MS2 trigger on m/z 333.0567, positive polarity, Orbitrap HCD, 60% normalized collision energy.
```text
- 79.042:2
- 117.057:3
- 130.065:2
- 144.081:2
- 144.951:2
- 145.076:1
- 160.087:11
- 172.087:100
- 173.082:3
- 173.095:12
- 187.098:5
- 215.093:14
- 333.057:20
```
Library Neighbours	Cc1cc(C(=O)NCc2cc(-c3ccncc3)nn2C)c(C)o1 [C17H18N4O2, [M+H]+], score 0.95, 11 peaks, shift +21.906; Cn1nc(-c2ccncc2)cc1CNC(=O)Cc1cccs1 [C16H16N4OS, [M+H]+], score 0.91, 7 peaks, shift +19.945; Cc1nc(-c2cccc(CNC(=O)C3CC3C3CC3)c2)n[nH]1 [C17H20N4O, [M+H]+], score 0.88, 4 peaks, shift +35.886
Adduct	[M+H]+
Formula	C15H13ClN4OS
Fragments	215.093 C11H11N4O+; 187.098 C10H11N4+; 173.095 C10H11N3+; 172.087 C10H10N3+; 160.087 C9H10N3+
Smiles	Cn1nc(-c2ccncc2)cc1CNC(=O)c1ccc(Cl)s1
